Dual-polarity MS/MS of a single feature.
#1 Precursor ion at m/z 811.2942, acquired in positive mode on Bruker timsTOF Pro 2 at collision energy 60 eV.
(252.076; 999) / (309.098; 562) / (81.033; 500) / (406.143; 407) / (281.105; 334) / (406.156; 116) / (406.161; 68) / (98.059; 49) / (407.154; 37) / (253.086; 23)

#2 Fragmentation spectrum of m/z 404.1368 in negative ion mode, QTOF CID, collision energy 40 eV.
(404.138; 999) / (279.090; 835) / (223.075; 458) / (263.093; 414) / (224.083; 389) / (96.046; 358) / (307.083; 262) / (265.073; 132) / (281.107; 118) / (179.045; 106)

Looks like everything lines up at 405.1435 from 811.2942 as [2M+H]+, 405.1441 from 404.1368 as [M-H]- neutral.
Which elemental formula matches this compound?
C21H19N5O4
Top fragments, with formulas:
from the [2M+H]+ precursor, 309.098 C16H13N4O3+; 281.105 C15H13N4O2+; 252.076 C14H10N3O2+; 98.059 C5H8NO+; 81.033 C5H5O+
Annotation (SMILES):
Cn1c(=O)[nH]c2ncc(-c3cccc(C(=O)NCC(=O)NCc4ccco4)c3)cc21
Compound:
N-[(furan-2-yl)methyl]-2-[(3-{1-methyl-2-oxo-1H,2H,3H-imidazo[4,5-b]pyridin-6-yl}phenyl)formamido]acetamide
